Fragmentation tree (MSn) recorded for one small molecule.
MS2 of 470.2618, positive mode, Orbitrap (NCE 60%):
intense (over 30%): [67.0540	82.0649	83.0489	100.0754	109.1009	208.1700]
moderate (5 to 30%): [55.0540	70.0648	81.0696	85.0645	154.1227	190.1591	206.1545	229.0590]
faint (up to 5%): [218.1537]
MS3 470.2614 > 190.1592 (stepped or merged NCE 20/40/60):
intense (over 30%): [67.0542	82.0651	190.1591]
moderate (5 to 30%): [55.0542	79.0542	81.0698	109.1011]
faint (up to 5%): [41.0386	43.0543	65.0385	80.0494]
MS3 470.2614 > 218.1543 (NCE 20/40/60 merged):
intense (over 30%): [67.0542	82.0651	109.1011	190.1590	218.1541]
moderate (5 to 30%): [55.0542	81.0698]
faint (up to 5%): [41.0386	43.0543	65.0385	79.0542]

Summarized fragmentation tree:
C24H35F3N3O3+ -(C11H15F3N2O3)-> C13H20N+
C24H35F3N3O3+ -(C10H15F3N2O2)-> C14H20NO+
{"adduct": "[M+H]+", "formula": "C24H34F3N3O3", "class": "Organic acids and derivatives > Carboxylic acids and derivatives > Amino acids, peptides, and analogues", "smiles": "COC1COCCC1NC1CCC(C(=O)N2CCc3ncc(C(F)(F)F)cc3C2)(C(C)C)C1"}
